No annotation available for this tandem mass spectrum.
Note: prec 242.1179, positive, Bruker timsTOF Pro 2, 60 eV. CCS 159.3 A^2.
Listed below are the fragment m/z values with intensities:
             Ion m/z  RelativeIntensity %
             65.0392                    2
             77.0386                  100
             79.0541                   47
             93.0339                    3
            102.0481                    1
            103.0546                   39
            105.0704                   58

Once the [M+H]+ adduct is accounted for, M = 242.1179 - 1.0073 = 241.1106 Da.
At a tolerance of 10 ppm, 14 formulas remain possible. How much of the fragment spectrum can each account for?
C8H15N7S -1.4 ppm, 100%
C15H15NO2 +1.4 ppm, 100%
C12H16FNO3 -3.3 ppm, 100%
C10H16ClN5 +5.0 ppm, 100%
C8H12FN7O +7.8 ppm, 100%
C8H15N7S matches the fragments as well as C15H15NO2; still, the formula is C15H15NO2 (+1.4 ppm, RDBE 9).
Candidate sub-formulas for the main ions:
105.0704 C8H9+, loss of C7H7NO2
103.0546 C8H7+, loss of C7H9NO2
93.0339 C6H5O+, loss of C9H11NO
79.0541 C6H7+, loss of C9H9NO2
77.0386 C6H5+, loss of C9H11NO2; phenyl
For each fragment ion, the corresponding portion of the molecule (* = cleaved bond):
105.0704 *Cc1ccc(C)cc1
103.0546 *Cc1ccc(C)cc1
93.0339 *c1cccc(O)c1
Conclusion: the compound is Cc1ccc(CNC(=O)c2cccc(O)c2)cc1, formula C15H15NO2.
